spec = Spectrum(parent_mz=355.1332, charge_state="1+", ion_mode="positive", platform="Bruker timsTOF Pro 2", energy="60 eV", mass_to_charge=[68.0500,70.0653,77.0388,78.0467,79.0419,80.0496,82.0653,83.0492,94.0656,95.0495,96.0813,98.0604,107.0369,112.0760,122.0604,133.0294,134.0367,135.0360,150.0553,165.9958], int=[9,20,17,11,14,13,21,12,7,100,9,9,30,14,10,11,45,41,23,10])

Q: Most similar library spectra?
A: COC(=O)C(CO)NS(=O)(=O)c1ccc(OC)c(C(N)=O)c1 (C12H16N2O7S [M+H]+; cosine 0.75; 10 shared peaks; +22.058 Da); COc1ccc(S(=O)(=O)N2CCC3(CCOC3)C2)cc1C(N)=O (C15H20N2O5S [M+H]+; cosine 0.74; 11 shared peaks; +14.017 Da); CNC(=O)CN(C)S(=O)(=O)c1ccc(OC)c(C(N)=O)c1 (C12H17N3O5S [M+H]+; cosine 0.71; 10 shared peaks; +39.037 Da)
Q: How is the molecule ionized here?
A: [M+H]+
Q: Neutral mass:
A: 354.1249
Q: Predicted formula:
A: C16H22N2O5S
Q: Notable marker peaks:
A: 77.0388 = phenyl
Q: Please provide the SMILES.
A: COc1ccc(S(=O)(=O)N(CC2CCOC2)C2CC2)cc1C(N)=O
